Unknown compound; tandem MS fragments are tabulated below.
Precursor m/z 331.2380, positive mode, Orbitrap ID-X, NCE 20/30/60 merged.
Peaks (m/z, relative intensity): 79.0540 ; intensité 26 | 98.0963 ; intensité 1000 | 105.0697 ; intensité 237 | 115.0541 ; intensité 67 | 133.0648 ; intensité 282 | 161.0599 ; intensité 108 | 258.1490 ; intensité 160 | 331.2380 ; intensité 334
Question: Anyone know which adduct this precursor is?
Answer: [M+H]+
Question: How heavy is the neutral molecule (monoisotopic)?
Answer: 330.2307
Question: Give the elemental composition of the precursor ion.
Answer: C20H31N2O2+
Question: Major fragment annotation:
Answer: 258.1490 C16H20NO2+, 161.0599 C10H9O2+, 133.0648 C9H9O+, 115.0541 C9H7+, 105.0697 C8H9+, 98.0963 C6H12N+
Question: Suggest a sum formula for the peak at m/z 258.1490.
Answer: C16H20NO2+
Question: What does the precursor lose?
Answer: C4H11N (diethylamine) to 258.1490
Question: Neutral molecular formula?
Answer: C20H30N2O2
Question: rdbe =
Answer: 7
Question: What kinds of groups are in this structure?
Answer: amide, phenol, tertiary amine, benzene ring, piperidine
Question: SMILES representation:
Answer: CCN(CC)CC1CCN(C(=O)C2CC2c2cccc(O)c2)CC1
